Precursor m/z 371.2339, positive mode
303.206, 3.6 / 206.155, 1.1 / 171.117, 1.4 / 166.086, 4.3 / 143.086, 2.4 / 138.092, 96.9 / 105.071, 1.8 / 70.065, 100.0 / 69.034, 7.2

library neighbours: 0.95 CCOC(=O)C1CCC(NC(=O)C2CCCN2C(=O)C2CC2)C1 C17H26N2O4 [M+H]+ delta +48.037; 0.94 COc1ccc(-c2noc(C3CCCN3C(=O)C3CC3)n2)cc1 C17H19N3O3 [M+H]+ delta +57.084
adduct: [M+H]+
formula: C22H30N2O3
smiles: Cc1ccccc1C1(CNC(=O)C2CCCN2C(=O)C2CC2)CCOCC1
instrument: Bruker timsTOF Pro 2
collision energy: 40 eV
ccs: 190.3
